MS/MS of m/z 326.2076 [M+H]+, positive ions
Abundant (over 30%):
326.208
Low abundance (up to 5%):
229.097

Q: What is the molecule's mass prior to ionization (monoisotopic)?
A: 325.2002
Q: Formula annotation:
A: C16H27N3O4
Q: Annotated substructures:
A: alcohol; tertiary amine; piperidine
Q: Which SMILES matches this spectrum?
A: Cc1noc(C2CCCOC2C2CCN(CC(O)CO)CC2)n1
Q: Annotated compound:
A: (2R)-3-{4-[(2RS,3SR)-3-(3-methyl-1,2,4-oxadiazol-5-yl)oxan-2-yl]piperidin-1-yl}propane-1,2-diol
Q: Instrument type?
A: Orbitrap ID-X
Q: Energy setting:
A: 20% (normalized)
